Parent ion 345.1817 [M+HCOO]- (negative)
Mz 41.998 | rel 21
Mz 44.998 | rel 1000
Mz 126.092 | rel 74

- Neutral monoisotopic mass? 300.1838
- Which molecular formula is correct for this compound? C18H24N2O2
- Main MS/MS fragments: 126.092 C7H12NO-
- Top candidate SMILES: C1C(NC(=O)C2CCCCC2)CC(=O)N1c1ccc(C)cc1
- MS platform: Orbitrap ID-X
- Energy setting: 60% (normalized)
